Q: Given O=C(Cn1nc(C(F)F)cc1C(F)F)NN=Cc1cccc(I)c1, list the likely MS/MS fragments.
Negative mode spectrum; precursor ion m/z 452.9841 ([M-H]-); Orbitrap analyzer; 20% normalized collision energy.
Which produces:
ProductMz: 126.9042,156.0365,167.0223,184.0314,207.0172,452.9810
Relative: 0.06,0.09,1.00,0.31,0.09,0.32
